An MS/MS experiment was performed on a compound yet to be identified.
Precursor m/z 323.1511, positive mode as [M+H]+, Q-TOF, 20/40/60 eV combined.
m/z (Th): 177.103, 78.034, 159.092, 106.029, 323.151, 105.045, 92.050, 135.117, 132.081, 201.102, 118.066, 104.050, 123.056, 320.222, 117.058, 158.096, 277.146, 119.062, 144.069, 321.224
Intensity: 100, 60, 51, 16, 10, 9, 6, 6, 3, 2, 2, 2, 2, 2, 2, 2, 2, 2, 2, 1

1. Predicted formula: C18H18N4O2
2. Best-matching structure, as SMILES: c1ccccc1-c1noc(C(NC(=O)c2ccccn2)C(C)C)n1
